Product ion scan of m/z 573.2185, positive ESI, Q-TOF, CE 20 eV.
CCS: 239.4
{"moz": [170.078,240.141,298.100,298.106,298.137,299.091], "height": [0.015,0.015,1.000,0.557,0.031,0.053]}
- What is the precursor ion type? [2M+Na]+
- Formula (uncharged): C13H16F3NO2
- Can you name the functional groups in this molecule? amide, furan, trifluoromethyl
- Which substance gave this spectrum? 5-methyl-N-[4-(trifluoromethyl)cyclohexyl]furan-3-carboxamide
- Tentative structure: Cc1cc(C(=O)NC2CCC(C(F)(F)F)CC2)co1
